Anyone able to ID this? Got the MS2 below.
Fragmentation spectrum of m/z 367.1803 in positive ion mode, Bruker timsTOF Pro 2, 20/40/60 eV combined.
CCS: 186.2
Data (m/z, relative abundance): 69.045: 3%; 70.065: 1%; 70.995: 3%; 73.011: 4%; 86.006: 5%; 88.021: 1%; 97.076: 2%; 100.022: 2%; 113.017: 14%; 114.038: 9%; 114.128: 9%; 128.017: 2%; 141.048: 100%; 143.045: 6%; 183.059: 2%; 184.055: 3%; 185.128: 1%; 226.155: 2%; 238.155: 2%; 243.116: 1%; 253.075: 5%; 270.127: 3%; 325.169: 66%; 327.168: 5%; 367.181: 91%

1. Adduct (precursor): [M+H]+
2. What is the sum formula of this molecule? C17H26N4O3S
3. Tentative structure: CCCC1(CCC)NC(=O)N(Cc2csc(N(CC)C(C)=O)n2)C1=O
